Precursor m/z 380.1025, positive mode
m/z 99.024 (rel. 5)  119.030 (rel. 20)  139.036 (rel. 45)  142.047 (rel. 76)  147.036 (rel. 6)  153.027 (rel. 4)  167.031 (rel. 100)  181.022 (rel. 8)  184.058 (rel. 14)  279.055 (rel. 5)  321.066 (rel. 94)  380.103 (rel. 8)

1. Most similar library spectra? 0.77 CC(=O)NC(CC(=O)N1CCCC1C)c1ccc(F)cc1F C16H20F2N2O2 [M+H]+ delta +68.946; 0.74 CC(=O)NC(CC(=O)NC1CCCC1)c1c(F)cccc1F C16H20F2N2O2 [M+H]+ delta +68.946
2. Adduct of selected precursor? [M+H]+
3. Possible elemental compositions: C23H13N3O3 (-1.2 ppm), C14H19ClFN3O6 (+1.5 ppm), C18H13F4N3O2 (+2.2 ppm), C16H21ClF2NO3P (+9.7 ppm), C10H14F5N5O5 (+9.8 ppm); 141 CHNOPSFCl formulas within 10 ppm
4. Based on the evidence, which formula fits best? C18H13F4N3O2
5. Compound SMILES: CC(=O)NC(Cc1nc(-c2ccc(F)c(F)c2)no1)c1c(F)cccc1F
6. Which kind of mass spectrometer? Bruker timsTOF Pro 2
7. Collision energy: 20/40/60 eV combined
8. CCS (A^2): 183.2
